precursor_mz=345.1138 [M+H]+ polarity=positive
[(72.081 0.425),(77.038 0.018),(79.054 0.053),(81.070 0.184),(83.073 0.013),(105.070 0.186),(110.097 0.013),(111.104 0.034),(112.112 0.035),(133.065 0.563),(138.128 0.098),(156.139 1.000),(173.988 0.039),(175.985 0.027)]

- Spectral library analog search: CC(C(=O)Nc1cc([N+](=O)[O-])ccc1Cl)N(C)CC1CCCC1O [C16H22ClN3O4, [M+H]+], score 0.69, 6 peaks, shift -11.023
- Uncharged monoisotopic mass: 344.1058
- Which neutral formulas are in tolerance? C16H22Cl2N2O2 (+2.0 ppm), C13H10F2N10 (+2.1 ppm), C11H19ClF6N2O (-7.2 ppm), C11H20Cl2F2N6 (-8.5 ppm), C17H25ClOS2 (+8.7 ppm); 94 CHNOPSFCl formulas within 10 ppm
- Best-fit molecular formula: C16H22Cl2N2O2
- rdbe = 6
- Any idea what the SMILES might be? CC(C(=O)Nc1cc(Cl)ccc1Cl)N(C)CC1CCCC1O
- Instrument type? Bruker timsTOF Pro 2
- Which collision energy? 40 eV
- CCS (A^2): 182.9
